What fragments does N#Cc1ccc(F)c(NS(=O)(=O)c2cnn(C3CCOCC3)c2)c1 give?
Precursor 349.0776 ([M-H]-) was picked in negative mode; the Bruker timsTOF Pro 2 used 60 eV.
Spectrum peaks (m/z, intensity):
1) 67.0295 0.10
2) 87.0110 0.12
3) 113.0151 0.12
4) 114.0229 1.00
5) 121.0776 0.11
6) 129.9847 0.10
7) 134.0283 0.46
8) 135.0361 0.30
9) 140.0256 0.12
10) 153.0329 0.26
11) 180.0437 0.17
12) 216.9947 0.23
